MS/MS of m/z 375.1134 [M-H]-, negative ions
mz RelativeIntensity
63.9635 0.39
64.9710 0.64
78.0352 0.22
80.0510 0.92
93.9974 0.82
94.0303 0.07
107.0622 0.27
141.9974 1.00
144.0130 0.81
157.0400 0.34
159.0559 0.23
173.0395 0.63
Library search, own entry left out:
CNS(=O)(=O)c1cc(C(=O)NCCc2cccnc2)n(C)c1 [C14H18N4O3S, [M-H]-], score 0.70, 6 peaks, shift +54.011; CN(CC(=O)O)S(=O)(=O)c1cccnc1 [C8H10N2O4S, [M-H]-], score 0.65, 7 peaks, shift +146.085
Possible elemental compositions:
C17H20N4O4S (+0.4 ppm), C14H24ClF3N2O2S (+2.0 ppm), C13H22ClN6O3P (+7.2 ppm), C17H25FO4S2 (+7.6 ppm), C20H16N4O4 (+9.4 ppm); 129 CHNOPSFCl formulas within 10 ppm
Formula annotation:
C17H20N4O4S
Detected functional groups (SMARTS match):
amide, sulfonamide, benzene ring
Report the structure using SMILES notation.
CNS(=O)(=O)c1cc(C(=O)Nc2ccc3c(c2)CCN3C(C)=O)n(C)c1
MS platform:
Bruker timsTOF Pro 2
Collision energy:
60 eV
CCS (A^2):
199.0
